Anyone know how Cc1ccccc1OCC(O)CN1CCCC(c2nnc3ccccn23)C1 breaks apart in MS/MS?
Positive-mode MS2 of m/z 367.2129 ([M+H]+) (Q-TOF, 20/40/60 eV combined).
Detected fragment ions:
93.045:3 96.081:4[C6H10N+] 122.097:5[C8H12N+] 123.094:6 132.056:2[C7H6N3+] 133.064:3[C9H9O+] 146.072:22[C8H8N3+] 147.080:5[C10H11O+] 172.087:19[C10H10N3+] 174.103:16[C10H12N3+] 186.103:5[C11H12N3+] 215.129:8[C12H15N4+] 241.145:6[C14H17N4+] 259.156:4[C14H19N4O+] 367.213:100[C21H27N4O2+]
